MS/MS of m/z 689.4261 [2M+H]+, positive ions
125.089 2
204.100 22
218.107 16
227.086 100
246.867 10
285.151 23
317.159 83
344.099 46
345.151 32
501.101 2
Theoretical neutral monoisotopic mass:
344.2100
Predicted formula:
C20H28N2O3
So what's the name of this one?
2-(2-methoxyphenyl)-N-{[2-(prop-1-en-2-yl)oxolan-3-yl]methyl}pyrrolidine-1-carboxamide
In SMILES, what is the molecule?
C=C(C)C1OCCC1CNC(=O)N1CCCC1c1ccccc1OC
Which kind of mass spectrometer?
Bruker timsTOF Pro 2
Collision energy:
60 eV
CCS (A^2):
252.5
